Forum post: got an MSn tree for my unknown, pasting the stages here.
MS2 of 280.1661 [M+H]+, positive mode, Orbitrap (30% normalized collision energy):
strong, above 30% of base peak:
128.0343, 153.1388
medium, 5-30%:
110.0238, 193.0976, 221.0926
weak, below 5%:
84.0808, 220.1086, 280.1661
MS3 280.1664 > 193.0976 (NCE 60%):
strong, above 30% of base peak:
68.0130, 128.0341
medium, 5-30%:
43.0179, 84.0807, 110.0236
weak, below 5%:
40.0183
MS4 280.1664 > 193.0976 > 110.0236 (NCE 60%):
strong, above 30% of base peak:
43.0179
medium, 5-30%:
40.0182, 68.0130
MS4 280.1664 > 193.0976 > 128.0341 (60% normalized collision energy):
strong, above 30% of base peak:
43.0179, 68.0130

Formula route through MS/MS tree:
C14H22N3O3+ -(C4H9NO)-> C10H13N2O2+ -(C5H9N)-> C5H4NO2+
formula	C14H21N3O3
smiles	CCCNC(=O)C1CCCN(C(=O)c2ncoc2C)C1
